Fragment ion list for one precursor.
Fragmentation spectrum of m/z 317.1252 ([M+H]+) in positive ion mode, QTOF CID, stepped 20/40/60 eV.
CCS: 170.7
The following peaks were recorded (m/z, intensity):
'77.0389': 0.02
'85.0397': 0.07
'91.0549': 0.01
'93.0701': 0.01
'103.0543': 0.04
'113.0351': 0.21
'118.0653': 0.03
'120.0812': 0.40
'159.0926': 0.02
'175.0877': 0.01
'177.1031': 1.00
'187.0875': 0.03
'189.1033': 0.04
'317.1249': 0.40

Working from [M+H]+: M = 317.1252 - 1.0073 = 316.1179 Da.
Candidate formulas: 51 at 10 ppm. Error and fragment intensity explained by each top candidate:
C12H17FN4O5 -1.2 ppm, 98%
C15H16N4O4 +2.4 ppm, 100%
C10H17ClN8O2 +5.1 ppm, 100%
C9H17N8O3P +5.7 ppm, 100%
Tied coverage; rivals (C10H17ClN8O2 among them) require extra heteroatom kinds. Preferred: C15H16N4O4, +2.4 ppm, RDBE 10.
My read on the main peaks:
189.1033 C11H13N2O+, loss of C4H4N2O3
187.0875 C11H11N2O+, loss of C4H6N2O3
177.1031 C10H13N2O+, loss of C5H4N2O3
120.0812 C8H10N+, loss of C7H7N3O4
118.0653 C8H8N+, loss of C7H9N3O4
113.0351 C4H5N2O2+, loss of C11H12N2O2
103.0543 C8H7+, loss of C7H10N4O4
85.0397 C3H5N2O+, loss of C12H12N2O3
Putative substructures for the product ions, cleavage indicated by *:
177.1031 *Nc1ccc2c(c1)C(=O)N(C)CC2
113.0351 *CN1CC(=O)NC1=O
On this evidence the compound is 2-(2,4-dioxoimidazolidin-1-yl)-N-(2-methyl-1-oxo-1,2,3,4-tetrahydroisoquinolin-7-yl)acetamide (C15H16N4O4), SMILES CN1CCc2ccc(NC(=O)CN3CC(=O)NC3=O)cc2C1=O.
